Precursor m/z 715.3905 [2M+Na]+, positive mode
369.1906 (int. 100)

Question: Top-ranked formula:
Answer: C18H26N4O3
Question: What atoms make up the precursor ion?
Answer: C36H52N8NaO6+
Question: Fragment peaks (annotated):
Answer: 369.1906 C18H26N4NaO3+
Question: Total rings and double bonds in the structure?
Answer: 8
Question: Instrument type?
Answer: Bruker timsTOF Pro 2
Question: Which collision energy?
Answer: 40 eV
Question: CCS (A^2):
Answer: 250.0
